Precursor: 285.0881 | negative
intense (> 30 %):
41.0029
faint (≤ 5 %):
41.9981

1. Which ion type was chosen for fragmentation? [M-H]-
2. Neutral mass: 286.0954
3. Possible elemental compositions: C15H14N2O4 (+0.1 ppm), C7H16ClFN6O3 (-0.9 ppm), C11H18F3O3P (+2.8 ppm), C9H15N6O3P (+3.7 ppm), C8H11F5N6 (-4.1 ppm); 19 CHNOPSFCl formulas within 5 ppm
4. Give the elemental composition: C15H14N2O4
5. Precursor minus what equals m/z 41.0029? C13H12N2O3
6. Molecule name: 1-(3-phenyl-1,2-oxazole-5-carbonyl)pyrrolidine-3-carboxylic acid
7. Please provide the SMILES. O=C(O)C1CCN(C(=O)c2cc(-c3ccccc3)no2)C1
8. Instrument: Orbitrap ID-X
9. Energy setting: NCE 60
